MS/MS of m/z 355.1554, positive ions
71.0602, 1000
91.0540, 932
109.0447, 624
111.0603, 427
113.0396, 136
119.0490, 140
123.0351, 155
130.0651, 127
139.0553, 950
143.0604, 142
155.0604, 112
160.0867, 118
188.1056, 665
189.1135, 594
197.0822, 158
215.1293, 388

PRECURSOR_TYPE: [M+H]+. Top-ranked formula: C19H19FN4O2. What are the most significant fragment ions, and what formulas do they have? 188.1056 C10H12N4+, 139.0553 C8H8FO+, 91.0540 C7H7+. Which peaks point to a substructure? 109.0447 = fluorobenzyl. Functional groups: amide; benzene ring; aryl fluoride. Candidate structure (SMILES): [nH]1nc(-c2ccccc2NC(=O)C(C)Oc2ccccc2F)nc1CC. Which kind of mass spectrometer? Orbitrap ID-X. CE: NCE 60%.
